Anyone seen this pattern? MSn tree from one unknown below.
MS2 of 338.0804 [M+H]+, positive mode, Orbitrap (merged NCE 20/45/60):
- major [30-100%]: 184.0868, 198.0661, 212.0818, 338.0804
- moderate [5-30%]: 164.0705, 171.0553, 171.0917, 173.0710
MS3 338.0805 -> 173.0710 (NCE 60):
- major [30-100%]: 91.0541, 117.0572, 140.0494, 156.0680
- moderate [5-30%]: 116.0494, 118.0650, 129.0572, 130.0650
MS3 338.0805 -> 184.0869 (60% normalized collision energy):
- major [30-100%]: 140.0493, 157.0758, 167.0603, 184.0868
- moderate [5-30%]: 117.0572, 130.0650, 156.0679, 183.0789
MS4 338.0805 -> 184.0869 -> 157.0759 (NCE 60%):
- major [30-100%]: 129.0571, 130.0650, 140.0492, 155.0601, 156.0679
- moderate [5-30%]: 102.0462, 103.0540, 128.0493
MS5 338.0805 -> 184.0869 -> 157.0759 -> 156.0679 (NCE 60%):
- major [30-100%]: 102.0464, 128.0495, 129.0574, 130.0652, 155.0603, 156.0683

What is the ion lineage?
C14H16N3O5S+ -(C4H7NO4S)-> C10H9N2O+
C14H16N3O5S+ -(C3H6O5S)-> C11H10N3+ -(CHN)-> C10H9N2+ -(H)-> C10H8N2+
Which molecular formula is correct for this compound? C14H15N3O5S. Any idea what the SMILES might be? C(=O)(Nc1cccc(-n2ccc(C(=O)O)n2)c1)C(C)S(C)(=O)=O. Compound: 1-[3-(2-methanesulfonylpropanamido)phenyl]-1H-pyrazole-3-carboxylic acid.
